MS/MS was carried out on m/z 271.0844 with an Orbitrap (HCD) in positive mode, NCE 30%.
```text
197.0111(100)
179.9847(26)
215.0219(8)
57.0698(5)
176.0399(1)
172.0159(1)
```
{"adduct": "[M+H]+", "candidate_formulas": "C12H15ClN2O3 (0.0 ppm), C7H12F2N4O5 (-1.7 ppm), C11H7FN8 (-2.4 ppm), C13H10F4N2 (-3.3 ppm); 15 CHNOPSFCl formulas within 5 ppm", "formula": "C12H15ClN2O3", "precursor_ion": "C12H16ClN2O3+", "diagnostic_ions": "57.0698 = butyl cation", "smiles": "CC(C)(C)NC(=O)Nc1ccc(Cl)c(C(=O)O)c1"}
